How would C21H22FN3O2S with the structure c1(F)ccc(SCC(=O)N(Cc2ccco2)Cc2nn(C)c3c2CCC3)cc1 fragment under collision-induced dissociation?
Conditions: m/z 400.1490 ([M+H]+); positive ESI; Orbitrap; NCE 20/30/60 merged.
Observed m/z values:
53.038	12	C4H5+
67.054	6
81.033	100	C5H5O+
94.065	3	C6H8N+
135.091	89	C8H11N2+
150.102	3	C8H12N3+
203.118	10
215.118	7	C13H15N2O+
318.108	4	C16H17FN3OS+
400.148	16	C21H23FN3O2S+
